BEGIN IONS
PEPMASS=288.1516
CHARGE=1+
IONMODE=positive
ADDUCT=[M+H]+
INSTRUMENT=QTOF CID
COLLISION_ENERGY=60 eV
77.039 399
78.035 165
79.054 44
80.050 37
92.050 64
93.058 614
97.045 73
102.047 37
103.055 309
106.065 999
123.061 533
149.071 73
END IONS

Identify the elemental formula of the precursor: C16H19FN3O+
Formula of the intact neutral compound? C16H18FN3O
Substructures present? urea, benzene ring, pyridine, aryl fluoride
Proper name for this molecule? 3-[(3-fluoro-4-methylphenyl)methyl]-1-[2-(pyridin-3-yl)ethyl]urea
Connectivity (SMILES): c1(F)cc(CNC(=O)NCCc2cccnc2)ccc1C
